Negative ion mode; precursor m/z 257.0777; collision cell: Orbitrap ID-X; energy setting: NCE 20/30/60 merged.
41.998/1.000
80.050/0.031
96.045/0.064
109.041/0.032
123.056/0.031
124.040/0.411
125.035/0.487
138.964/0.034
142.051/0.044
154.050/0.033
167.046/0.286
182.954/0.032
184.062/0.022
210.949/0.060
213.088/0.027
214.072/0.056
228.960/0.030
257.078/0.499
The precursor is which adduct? [M-H]-. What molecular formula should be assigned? C10H14N2O6. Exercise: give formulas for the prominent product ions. 214.072 C9H12NO5-; 167.046 C7H7N2O3-; 154.050 C7H8NO3-; 125.035 C5H5N2O2-; 124.040 C6H6NO2-; 123.056 C6H7N2O-; 109.041 C5H5N2O-; 41.998 CNO-. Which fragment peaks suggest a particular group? 41.998 = cyanate. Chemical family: Nucleosides, nucleotides, and analogues > Pyrimidine nucleosides. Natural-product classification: Carbohydrates / Nucleosides. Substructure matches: alcohol; pyrimidine. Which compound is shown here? 5-Methyluridine. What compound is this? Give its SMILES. Cc1cn(C2OC(CO)C(O)C2O)c(=O)[nH]c1=O. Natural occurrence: Ctenodiscus crispatus.
